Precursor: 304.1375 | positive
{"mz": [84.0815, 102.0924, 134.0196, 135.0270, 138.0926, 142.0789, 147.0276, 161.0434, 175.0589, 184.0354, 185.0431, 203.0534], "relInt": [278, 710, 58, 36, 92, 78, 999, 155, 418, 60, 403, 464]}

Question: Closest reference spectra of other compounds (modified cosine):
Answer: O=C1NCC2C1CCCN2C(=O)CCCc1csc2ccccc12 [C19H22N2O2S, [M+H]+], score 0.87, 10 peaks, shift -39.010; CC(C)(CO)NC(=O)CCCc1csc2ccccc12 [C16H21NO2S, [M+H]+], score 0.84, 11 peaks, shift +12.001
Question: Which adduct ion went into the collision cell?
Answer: [M+H]+
Question: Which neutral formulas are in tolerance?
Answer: C17H21NO2S (+3.0 ppm), C9H17N7O5 (+3.7 ppm), C11H23F2NO4S (-4.5 ppm), C14H19F2NO4 (+6.6 ppm); 32 CHNOPSFCl formulas within 10 ppm
Question: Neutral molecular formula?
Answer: C17H21NO2S
Question: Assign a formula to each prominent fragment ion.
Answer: 203.0534 C12H11OS+, 185.0431 C12H9S+, 175.0589 C11H11S+, 161.0434 C10H9S+, 147.0276 C9H7S+, 138.0926 C8H12NO+, 102.0924 C5H12NO+, 84.0815 C5H10N+
Question: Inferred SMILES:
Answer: O=C(CCCc1csc2ccccc12)N1CCCC1CO
Question: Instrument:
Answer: Bruker timsTOF Pro 2
Question: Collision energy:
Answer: 40 eV
Question: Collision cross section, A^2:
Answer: 160.3
